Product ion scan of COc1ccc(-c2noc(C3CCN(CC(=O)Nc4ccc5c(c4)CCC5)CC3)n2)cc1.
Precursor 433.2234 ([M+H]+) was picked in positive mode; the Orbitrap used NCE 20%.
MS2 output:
124.0755   4 <C7H10NO+>
257.1643   7 <C16H21N2O+>
272.1395   73 <C15H18N3O2+>
285.1600   75
433.2233   100 <C25H29N4O3+>
